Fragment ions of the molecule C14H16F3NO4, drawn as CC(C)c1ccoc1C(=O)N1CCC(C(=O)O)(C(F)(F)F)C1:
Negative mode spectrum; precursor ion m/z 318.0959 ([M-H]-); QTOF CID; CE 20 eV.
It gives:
<m_z>155.050 171.033 186.093 214.088 215.093 274.106 318.098</m_z>
<y>22.0 6.6 18.4 37.9 26.3 100.0 12.8</y>
<ion>"" "C7H6FNO3-" "" "C13H12NO2-" "C11H12F3N-" "C13H15F3NO2-" "C14H15F3NO4-"</ion>
